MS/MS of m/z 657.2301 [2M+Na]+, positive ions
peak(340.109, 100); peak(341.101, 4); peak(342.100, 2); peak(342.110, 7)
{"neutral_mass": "317.1198", "formula": "C16H19N3O2S", "fragments": "340.109 C16H19N3NaO2S+", "instrument": "Bruker timsTOF Pro 2", "collision_energy": "40 eV", "ccs": "262.6"}
